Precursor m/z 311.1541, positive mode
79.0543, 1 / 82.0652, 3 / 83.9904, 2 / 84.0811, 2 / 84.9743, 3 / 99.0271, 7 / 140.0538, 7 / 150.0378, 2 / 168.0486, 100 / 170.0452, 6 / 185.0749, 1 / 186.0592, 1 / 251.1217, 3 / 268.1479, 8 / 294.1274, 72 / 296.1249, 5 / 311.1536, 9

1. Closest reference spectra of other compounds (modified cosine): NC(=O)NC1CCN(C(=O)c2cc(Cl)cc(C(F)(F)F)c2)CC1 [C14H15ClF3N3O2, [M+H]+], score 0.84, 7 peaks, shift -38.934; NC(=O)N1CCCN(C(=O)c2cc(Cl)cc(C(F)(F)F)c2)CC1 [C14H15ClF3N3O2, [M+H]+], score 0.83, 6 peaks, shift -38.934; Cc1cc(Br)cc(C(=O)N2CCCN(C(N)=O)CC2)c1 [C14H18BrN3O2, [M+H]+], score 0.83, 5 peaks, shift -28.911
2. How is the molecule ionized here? [M+H]+
3. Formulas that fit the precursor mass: C14H22N4O2S (+1.5 ppm), C13H24ClFN2O3 (+2.8 ppm), C15H23N2O3P (+7.1 ppm); 28 CHNOPSFCl formulas within 10 ppm
4. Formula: C14H22N4O2S
5. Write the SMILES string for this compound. CC(C)Cc1nc(C(=O)N2CCC(NC(N)=O)CC2)cs1
6. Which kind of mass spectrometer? Bruker timsTOF Pro 2
7. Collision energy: 20/40/60 eV combined
8. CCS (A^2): 168.3
